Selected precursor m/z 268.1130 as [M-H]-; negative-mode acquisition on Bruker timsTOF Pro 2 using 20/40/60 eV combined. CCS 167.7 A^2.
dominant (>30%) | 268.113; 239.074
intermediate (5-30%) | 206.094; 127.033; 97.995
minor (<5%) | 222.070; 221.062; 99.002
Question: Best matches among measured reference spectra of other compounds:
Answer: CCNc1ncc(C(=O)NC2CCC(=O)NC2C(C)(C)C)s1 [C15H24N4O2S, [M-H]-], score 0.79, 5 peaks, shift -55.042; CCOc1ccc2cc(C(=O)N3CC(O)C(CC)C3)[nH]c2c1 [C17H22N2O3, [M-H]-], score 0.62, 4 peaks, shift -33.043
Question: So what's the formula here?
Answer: C12H19N3O2S
Question: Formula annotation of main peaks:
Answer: 239.074 C10H13N3O2S-, 222.070 C10H12N3OS-, 127.033 C5H7N2S-, 99.002 C3H3N2S-, 97.995 C3H2N2S-
Question: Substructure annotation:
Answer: amide, alcohol, thiazole
Question: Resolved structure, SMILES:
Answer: CCNc1ncc(C(=O)NC2CCCCC2O)s1
